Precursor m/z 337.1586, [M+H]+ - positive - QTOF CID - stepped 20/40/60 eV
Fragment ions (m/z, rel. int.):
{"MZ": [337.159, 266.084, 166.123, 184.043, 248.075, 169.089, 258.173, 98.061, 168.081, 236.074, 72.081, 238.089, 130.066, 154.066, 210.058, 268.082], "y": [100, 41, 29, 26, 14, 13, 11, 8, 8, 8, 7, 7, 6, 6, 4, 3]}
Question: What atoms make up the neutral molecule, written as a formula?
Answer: C17H24N2O3S
Question: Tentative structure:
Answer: C1CN(c2ccccc2S(C)(=O)=O)CCC1C(=O)N1CCCC1
